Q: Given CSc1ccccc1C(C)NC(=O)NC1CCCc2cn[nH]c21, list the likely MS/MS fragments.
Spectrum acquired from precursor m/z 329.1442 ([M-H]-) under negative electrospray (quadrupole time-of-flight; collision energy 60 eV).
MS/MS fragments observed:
- ABUNDANT [>30%]: 119.0616 [C7H7N2-] / 136.0875 [C7H10N3-]
- LESS ABUNDANT [5-30%]: 117.0448 [C7H5N2-]
- LOW ABUNDANCE [<5%]: 81.0470 [C4H5N2-] / 134.0717 [C7H8N3-]
CCS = 194.2
